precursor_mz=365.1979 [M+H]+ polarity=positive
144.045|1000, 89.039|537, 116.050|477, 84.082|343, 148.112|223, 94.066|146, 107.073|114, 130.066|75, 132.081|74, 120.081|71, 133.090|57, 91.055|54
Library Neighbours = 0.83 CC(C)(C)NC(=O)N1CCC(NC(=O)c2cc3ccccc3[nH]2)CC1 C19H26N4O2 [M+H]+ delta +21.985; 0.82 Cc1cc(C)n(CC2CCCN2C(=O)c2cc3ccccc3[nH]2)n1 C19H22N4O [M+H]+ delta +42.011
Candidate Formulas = C21H24N4O2 (+1.9 ppm), C11H22F2N10O2 (+3.0 ppm), C20H28O6 (+5.6 ppm); 50 CHNOPSFCl formulas within 10 ppm
Formula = C21H24N4O2
Groups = amide; benzene ring; indole; piperidine
Smiles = Cn1cccc1C1CCCCN1C(=O)CNC(=O)c1cc2ccccc2[nH]1
Instrument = Bruker timsTOF Pro 2
Collision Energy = 60 eV
Ccs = 263.9
